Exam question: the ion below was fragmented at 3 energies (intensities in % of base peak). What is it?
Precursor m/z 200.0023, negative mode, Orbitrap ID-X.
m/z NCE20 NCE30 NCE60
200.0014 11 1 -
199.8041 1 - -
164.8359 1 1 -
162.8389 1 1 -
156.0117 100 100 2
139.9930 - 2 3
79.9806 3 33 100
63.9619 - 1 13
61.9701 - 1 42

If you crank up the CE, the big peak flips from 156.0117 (C6H6NO2S-) to 79.9806 (H2NO2S-).
Adduct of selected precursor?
[M-H]-
Fragment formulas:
156.0117 C6H6NO2S-; 79.9806 H2NO2S-; 63.9619 O2S-; 61.9701 NOS-
Proposed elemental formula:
C7H7NO4S
So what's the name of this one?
4-Sulfamoylbenzoic acid
Proposed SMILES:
NS(=O)(=O)c1ccc(C(=O)O)cc1
